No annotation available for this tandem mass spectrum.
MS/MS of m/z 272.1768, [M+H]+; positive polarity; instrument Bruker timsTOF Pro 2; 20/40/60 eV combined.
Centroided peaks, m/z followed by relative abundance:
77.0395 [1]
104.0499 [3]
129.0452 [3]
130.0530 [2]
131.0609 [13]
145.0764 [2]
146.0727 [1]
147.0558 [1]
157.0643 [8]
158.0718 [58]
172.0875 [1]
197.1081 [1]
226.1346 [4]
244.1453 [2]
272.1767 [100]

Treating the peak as [M+H]+ leaves a neutral of 272.1768 - 1.0073 = 271.1695 Da.
Candidates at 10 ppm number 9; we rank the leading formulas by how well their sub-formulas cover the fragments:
C16H21N3O +3.9 ppm, 98%
C11H21F4N3 +8.7 ppm, 12%
C9H18FN9 +9.6 ppm, 12%
C8H23ClFN7 +2.9 ppm, 2%
C13H22FN3O2 -0.3 ppm, 1%
Unlike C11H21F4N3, C16H21N3O can explain m/z 197.1081, namely as C13H13N2+.
C16H21N3O was retained as the molecular formula: +3.9 ppm, RDBE 8, best fragment agreement.
Consistent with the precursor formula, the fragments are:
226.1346 C14H16N3+, loss of ethanol (C2H6O)
158.0718 C9H8N3+, loss of C7H14O
131.0609 C8H7N2+, loss of C8H15NO
Matched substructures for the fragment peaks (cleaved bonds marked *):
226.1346 *C1(C)CCN(c2ncnc3ccccc23)CC1
131.0609 *c1ncnc2ccccc12
Answer: 4-(4-ethoxy-4-methylpiperidin-1-yl)quinazoline; C16H21N3O; O(CC)C1(C)CCN(c2ncnc3ccccc23)CC1
